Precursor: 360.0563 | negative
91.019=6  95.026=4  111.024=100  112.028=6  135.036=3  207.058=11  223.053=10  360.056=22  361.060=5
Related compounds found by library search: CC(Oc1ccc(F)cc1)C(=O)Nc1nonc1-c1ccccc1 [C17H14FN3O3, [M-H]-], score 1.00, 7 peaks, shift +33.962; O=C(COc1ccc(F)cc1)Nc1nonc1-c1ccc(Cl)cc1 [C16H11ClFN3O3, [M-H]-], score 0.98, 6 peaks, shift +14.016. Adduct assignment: [M-H]-. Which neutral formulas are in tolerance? C17H13ClFN3O3 (+1.7 ppm), C13H11F4N5OS (+4.2 ppm), C8H18ClFN7O2PS (-4.7 ppm); 121 CHNOPSFCl formulas within 10 ppm. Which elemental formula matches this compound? C17H13ClFN3O3. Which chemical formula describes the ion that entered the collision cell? C17H12ClFN3O3-. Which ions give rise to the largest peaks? 91.019 C6H3O-. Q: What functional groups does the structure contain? amide, benzene ring, aryl fluoride, aryl chloride. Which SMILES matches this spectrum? CC(Oc1ccc(F)cc1)C(=O)Nc1nonc1-c1ccc(Cl)cc1. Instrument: Bruker timsTOF Pro 2. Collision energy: stepped 20/40/60 eV. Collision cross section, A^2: 177.9.
